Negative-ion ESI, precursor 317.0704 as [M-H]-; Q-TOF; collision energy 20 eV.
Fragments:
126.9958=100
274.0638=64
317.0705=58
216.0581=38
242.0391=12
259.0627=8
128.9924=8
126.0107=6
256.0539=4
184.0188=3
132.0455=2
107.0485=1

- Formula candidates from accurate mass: C11H12F2N4O5 (+0.3 ppm), C16H15ClN2O3 (+1.7 ppm), C11H17F3O5S (+8.8 ppm); 76 CHNOPSFCl formulas within 10 ppm
- Molecular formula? C16H15ClN2O3
- What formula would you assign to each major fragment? 274.0638 C15H13ClNO2-, 256.0539 C15H11ClNO-, 242.0391 C14H9ClNO-, 216.0581 C13H11ClN-, 126.9958 C6H4ClO-
- What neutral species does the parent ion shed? CHNO (isocyanic acid) to 274.0638
- Give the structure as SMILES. NC(=O)Cc1ccccc1NC(=O)COc1ccc(Cl)cc1
